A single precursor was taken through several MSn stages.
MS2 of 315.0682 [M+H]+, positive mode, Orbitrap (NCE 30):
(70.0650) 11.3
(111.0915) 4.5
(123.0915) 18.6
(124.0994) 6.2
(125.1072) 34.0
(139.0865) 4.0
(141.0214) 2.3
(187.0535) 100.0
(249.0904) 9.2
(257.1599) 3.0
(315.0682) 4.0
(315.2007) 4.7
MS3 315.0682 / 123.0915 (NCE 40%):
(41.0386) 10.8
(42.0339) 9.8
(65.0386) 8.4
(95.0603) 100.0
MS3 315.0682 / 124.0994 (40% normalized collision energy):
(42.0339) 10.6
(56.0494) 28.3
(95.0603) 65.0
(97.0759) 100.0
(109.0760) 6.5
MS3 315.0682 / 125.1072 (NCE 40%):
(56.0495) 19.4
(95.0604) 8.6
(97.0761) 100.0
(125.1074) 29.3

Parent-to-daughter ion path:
C12H16ClN4O2S+, minus C5H5ClN2O2S gives C7H11N2+
C12H16ClN4O2S+, minus C5H4ClN2O2S gives C7H12N2+
C12H16ClN4O2S+, minus C5H3ClN2O2S gives C7H13N2+
{"formula": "C12H15ClN4O2S", "smiles": "CCn1nc(C)c(S(=O)(=O)Nc2ncccc2Cl)c1C"}
